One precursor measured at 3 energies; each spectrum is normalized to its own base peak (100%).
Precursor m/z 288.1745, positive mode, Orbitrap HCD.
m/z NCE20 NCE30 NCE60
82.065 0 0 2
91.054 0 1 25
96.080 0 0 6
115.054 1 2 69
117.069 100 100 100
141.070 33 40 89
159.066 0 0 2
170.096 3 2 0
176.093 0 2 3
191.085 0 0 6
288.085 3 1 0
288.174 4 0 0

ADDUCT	[M+H]+
FRAGMENTS	141.070 C11H9+, 117.069 C9H9+, 115.054 C9H7+, 91.054 C7H7+
FORMULA	C21H21N
NAME	Naftifine
SMILES	CN(CC=Cc1ccccc1)Cc1cccc2ccccc12
